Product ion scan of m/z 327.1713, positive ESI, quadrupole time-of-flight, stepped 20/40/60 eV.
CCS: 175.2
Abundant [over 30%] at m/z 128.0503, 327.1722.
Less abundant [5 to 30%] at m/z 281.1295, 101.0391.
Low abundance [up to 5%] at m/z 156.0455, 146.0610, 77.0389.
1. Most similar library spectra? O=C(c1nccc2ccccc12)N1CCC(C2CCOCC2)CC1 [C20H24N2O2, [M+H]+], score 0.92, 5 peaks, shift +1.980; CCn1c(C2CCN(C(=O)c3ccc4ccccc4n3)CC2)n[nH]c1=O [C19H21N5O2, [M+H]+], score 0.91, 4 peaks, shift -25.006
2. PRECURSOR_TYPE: [M+H]+
3. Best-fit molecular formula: C19H22N2O3
4. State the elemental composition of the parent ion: C19H23N2O3+
5. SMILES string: CCOC(=O)CC1CCN(C(=O)c2nccc3ccccc23)CC1
